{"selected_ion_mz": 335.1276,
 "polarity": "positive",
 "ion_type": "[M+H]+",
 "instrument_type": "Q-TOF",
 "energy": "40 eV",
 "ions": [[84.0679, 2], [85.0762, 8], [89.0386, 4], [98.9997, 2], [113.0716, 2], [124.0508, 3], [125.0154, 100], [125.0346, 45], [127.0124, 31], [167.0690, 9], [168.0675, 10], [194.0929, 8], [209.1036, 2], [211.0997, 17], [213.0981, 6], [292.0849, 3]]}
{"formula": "C16H19ClN4O2", "smiles": "Cc1n[nH]c(C(=O)N2CCN(Cc3cccc(Cl)c3)CC2)c1O"}
